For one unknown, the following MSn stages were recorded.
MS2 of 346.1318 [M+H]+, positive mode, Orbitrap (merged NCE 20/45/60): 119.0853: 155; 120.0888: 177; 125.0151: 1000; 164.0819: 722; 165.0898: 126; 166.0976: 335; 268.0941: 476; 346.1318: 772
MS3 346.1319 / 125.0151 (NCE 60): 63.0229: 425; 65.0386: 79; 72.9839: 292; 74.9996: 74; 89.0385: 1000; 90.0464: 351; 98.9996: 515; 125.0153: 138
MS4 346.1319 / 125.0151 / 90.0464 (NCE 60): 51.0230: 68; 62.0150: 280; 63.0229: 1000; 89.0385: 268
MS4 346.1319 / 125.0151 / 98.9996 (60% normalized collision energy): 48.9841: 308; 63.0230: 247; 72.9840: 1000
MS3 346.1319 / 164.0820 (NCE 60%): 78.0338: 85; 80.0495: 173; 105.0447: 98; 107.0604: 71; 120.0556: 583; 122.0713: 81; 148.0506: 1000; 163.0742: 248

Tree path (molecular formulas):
C18H21ClN3O2+, minus C11H15N3O2 gives C7H6Cl+, minus Cl gives C7H6+
C18H21ClN3O2+, minus C11H15N3O2 gives C7H6Cl+, minus C2H2 gives C5H4Cl+
C18H21ClN3O2+, minus C10H11ClO gives C8H10N3O+
Formula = C18H20ClN3O2
Smiles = CC(Cc1cccc(Cl)c1)C(=O)N1CCc2nn(C)c(=O)cc2C1
